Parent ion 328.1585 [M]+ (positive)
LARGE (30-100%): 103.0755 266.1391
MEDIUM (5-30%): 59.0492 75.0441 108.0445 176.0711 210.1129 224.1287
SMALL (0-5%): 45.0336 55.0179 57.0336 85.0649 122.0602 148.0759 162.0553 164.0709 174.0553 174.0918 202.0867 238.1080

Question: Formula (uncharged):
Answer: C16H26NO4S+
Question: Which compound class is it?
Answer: Benzenoids / Phenol ethers
Question: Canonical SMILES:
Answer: CCOCC(O)COc1ccc(NC(=O)CC[S+](C)C)cc1
Question: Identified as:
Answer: Suplatast
Question: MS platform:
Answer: Orbitrap ID-X
Question: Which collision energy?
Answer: NCE 30%
